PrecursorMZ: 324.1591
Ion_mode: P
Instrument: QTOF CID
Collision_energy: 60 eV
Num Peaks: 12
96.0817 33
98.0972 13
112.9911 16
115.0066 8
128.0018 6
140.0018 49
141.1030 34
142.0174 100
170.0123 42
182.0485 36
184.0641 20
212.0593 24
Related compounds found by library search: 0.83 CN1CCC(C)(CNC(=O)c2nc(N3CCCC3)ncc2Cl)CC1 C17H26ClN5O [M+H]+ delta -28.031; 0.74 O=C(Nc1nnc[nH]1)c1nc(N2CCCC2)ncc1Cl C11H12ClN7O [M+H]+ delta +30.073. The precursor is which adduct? [M+H]+. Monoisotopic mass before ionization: 323.1513. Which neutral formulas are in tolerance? C15H22ClN5O (+1.7 ppm), C17H22FNO4 (-4.5 ppm), C10H22FN7O2S (-6.6 ppm), C16H17N7O (+7.3 ppm), C12H26ClN5OS (-8.8 ppm); 33 CHNOPSFCl formulas within 10 ppm. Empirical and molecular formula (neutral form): C15H22ClN5O. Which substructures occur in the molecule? amide, tertiary amine, pyrrolidine, pyrimidine, aryl chloride. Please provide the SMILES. CN1CCC(CNC(=O)c2nc(N3CCCC3)ncc2Cl)C1. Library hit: 5-chloro-N-[(1-methylpyrrolidin-3-yl)methyl]-2-(pyrrolidin-1-yl)pyrimidine-4-carboxamide.
